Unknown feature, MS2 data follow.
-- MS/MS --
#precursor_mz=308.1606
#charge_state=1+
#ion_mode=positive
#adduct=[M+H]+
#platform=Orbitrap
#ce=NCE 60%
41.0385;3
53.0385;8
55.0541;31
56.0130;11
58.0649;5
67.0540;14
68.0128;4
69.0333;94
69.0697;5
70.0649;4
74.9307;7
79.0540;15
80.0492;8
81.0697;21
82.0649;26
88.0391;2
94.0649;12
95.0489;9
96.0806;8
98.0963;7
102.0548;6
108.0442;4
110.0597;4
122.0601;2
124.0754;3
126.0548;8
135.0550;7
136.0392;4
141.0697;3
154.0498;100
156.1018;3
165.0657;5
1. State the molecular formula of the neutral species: C15H21N3O4
2. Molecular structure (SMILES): COC(=O)N1CCC(CNC(=O)c2cc(C3CC3)on2)CC1
